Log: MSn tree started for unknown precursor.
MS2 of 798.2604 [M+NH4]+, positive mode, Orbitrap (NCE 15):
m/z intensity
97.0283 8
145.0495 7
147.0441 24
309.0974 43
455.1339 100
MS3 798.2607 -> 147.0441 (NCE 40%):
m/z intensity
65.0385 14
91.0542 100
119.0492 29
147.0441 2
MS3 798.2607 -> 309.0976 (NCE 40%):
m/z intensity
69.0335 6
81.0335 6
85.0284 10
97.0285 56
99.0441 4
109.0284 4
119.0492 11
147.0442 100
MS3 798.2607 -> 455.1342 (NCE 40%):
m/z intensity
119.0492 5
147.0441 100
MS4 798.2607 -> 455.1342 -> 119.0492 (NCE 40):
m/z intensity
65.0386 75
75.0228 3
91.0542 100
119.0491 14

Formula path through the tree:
C39H44NO17+ -(C30H37NO15)-> C9H7O2+
C39H44NO17+ -(C24H27NO10)-> C15H17O7+
C39H44NO17+ -(C15H21NO8)-> C24H23O9+ -(C16H16O8)-> C8H7O+
{"formula": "C39H40O17", "smiles": "O=C(C=Cc1ccc(O)cc1)OCC1OC(OC2(CO)OC(CO)C(OC(=O)C=Cc3ccc(O)cc3)C2O)C(OC(=O)C=Cc2ccc(O)cc2)C(O)C1O", "name": "Myricadenin A"}
